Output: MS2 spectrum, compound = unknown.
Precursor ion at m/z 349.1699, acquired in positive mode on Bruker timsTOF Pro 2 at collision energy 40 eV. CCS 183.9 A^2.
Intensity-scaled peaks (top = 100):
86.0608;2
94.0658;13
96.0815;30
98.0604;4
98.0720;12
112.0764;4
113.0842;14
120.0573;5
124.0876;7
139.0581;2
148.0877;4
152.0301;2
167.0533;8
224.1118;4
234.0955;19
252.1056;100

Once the [M+H]+ adduct is accounted for, M = 349.1699 - 1.0073 = 348.1626 Da.
Of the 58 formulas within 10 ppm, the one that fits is C17H24N4O2S (+1.8 ppm, RDBE 8).
Proposed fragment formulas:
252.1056 C13H18NO2S+, loss of C4H7N3
234.0955 C13H16NOS+, loss of C4H9N3O
167.0533 C9H11OS+, loss of C8H14N4O
148.0877 C8H10N3+, loss of C9H15NO2S
124.0876 C6H10N3+, loss of C11H15NO2S
98.0720 C4H8N3+, loss of C13H17NO2S
98.0604 C5H8NO+, loss of C12H17N3OS
96.0815 C6H10N+, loss of C11H15N3O2S
94.0658 C6H8N+, loss of C11H17N3O2S
Fragment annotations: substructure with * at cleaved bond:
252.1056 *C1CC(O)CN1CCOc1ccc(SC)cc1
234.0955 *C1CC(*)N(CCOc2ccc(SC)cc2)C1
167.0533 *CCOc1ccc(SC)cc1
124.0876 *CC(*)c1n[nH]c(CC)n1
Final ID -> CCc1nc(C2CC(O)CN2CCOc2ccc(SC)cc2)n[nH]1 | C17H24N4O2S
